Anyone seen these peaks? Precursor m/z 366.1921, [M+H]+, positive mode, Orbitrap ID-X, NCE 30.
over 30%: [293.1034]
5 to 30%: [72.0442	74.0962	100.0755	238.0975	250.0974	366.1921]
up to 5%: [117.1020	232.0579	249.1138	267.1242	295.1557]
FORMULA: C20H23N5O2
RDBE: 12
SMILES: CCN(CC)C(=O)N1CCc2nc3cc(-c4ccccc4)[nH]n3c(=O)c2C1
NAME: N,N-diethyl-9-oxo-2-phenyl-1,5,6,9-tetrahydropyrazolo[1,5-a]pyrido[4,3-d]pyrimidine-7(8H)-carboxamide
